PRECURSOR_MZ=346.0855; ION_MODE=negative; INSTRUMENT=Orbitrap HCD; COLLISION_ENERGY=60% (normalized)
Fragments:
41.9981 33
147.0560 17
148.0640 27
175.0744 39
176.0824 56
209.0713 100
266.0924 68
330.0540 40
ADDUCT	[M-H]-
FORMULA	C16H17N3O4S
SMILES	COc1ccccc1S(=O)(=O)Nc1ccc2c(c1)CN(C)C(=O)N2
NAME	PFI-1
